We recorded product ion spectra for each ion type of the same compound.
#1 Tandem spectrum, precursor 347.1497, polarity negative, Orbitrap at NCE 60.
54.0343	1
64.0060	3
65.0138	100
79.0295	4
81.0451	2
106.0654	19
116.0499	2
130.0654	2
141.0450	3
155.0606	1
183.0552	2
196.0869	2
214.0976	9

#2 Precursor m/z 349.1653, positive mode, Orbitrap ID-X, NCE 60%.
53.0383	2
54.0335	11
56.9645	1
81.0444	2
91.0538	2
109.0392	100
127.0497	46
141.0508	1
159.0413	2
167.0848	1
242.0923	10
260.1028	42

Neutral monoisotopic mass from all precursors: 348.1570 from 347.1497 as [M-H]-, 348.1580 from 349.1653 as [M+H]+.
1. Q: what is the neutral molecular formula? C20H20N4O2
2. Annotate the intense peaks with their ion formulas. from the [M-H]- precursor, 214.0976 C12H12N3O-, 106.0654 C7H8N-, 79.0295 C4H3N2-
3. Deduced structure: Cc1ccccc1NC(=O)c1cc(C(=O)Nc2ccccc2C)n(C)n1
